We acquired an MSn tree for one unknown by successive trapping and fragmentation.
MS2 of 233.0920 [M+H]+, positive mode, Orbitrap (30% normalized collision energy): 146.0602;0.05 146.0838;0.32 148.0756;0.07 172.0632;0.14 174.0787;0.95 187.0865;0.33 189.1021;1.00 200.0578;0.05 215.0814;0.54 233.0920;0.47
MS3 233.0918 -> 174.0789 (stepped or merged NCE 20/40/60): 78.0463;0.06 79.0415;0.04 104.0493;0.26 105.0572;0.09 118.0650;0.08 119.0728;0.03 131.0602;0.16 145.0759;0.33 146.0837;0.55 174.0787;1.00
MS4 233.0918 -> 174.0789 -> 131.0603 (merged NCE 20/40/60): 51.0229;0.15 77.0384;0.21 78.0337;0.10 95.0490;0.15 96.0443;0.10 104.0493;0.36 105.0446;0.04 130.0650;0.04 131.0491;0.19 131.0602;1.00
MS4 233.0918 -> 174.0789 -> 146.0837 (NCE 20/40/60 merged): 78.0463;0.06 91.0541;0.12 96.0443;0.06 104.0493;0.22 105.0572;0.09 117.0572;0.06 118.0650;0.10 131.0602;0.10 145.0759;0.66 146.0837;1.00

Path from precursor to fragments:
C12H13N2O3+ -(C2H3O2)-> C10H10N2O+ -(C2H3O)-> C8H7N2+
C12H13N2O3+ -(C2H3O2)-> C10H10N2O+ -(CO)-> C9H10N2+
Formula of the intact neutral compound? C12H12N2O3. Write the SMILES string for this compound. COc1ccc(-n2nc(C(=O)O)cc2C)cc1. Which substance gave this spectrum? 1-(4-methoxyphenyl)-5-methyl-1H-pyrazole-3-carboxylic acid.
